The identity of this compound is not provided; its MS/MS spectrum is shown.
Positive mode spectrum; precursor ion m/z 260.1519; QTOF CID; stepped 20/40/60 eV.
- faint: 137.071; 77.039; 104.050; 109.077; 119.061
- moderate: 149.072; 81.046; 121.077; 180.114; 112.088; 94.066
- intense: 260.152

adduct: [M+NH4]+
neutral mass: 242.1168
precursor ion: C13H18N5O+
fragments: 149.072 C8H9N2O+; 137.071 C7H9N2O+; 121.077 C7H9N2+; 112.088 C5H10N3+; 94.066 C6H8N+
formula: C13H14N4O
rdbe: 9
groups: amide, pyridine, pyrrolidine, imidazole
smiles: O=C(c1cnc[nH]1)N1CCCC1c1cccnc1
